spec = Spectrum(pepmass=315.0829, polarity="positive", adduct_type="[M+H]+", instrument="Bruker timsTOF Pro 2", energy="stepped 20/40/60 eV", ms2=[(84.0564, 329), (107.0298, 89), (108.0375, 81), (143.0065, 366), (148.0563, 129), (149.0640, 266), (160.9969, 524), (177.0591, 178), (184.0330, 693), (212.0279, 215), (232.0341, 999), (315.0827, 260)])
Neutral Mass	314.0746
Precursor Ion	C13H14ClF2N4O+
Fragments	232.0341 C10H9ClF2NO+, 160.9969 C7H4ClF2+, 84.0564 C3H6N3+
Formula	C13H13ClF2N4O
Groups	amide; benzene ring; aryl chloride
Smiles	Cc1nncn1CCNC(=O)C(F)(F)c1cccc(Cl)c1
Name	2-(3-chlorophenyl)-2,2-difluoro-N-[2-(3-methyl-4H-1,2,4-triazol-4-yl)ethyl]acetamide
